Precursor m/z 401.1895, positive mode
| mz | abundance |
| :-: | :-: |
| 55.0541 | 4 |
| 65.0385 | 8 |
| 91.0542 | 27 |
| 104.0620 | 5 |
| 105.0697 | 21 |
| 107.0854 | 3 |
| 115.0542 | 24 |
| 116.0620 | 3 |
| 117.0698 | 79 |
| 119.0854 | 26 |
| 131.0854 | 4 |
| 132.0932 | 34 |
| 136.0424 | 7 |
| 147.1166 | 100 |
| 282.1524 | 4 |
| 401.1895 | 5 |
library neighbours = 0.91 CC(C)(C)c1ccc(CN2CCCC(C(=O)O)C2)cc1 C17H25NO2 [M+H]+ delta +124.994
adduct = [M+H]+
neutral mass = 400.1821
formula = C22H28N2O3S
groups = sulfone; urea; benzene ring
smiles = CC(C)(C)c1ccc(CN(C(=O)Nc2ccccc2)C2CCS(=O)(=O)C2)cc1
instrument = Orbitrap ID-X, MSn scans merged into one pseudo-MS2
collision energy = NCE 15/20/40/60 merged
